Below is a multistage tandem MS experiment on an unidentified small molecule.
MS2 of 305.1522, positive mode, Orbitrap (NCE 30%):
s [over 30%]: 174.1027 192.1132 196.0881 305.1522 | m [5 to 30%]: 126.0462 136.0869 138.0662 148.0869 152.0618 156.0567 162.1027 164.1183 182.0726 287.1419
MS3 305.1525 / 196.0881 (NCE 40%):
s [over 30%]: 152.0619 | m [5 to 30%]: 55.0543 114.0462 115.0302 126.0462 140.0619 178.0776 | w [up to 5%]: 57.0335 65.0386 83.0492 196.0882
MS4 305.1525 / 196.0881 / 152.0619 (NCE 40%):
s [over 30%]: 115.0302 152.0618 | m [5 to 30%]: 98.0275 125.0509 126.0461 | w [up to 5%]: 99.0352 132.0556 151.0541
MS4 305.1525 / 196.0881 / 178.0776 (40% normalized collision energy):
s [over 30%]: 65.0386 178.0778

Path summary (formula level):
C14H18FN6O+, minus C5H7N3 gives C9H11FN3O+, minus C2H4O gives C7H7FN3+
C14H18FN6O+, minus C5H7N3 gives C9H11FN3O+, minus H2O gives C9H9FN3+
Adduct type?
[M+H]+
Q: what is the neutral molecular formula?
C14H17FN6O
Identified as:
N-{[(2R,5S)-5-(3-cyclopropyl-1H-1,2,4-triazol-5-yl)oxolan-2-yl]methyl}-5-fluoropyrimidin-2-amine
Write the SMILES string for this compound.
Fc1cnc(NCC2CCC(c3nc(C4CC4)n[nH]3)O2)nc1
